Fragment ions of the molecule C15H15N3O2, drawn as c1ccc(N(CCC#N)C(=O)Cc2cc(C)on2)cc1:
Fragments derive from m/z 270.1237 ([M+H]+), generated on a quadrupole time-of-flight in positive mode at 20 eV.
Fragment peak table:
mz	Relative intensity	annotation
96.045	100	C5H6NO+
106.065	15	C7H8N+
114.055	4
124.040	90	C6H6NO2+
147.092	47	C9H11N2+
173.071	13	C10H9N2O+
199.087	10	C12H11N2O+
217.098	2	C12H13N2O2+
229.097	5	C13H13N2O2+
252.113	5	C15H14N3O+
270.124	21	C15H16N3O2+
CCS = 160.5
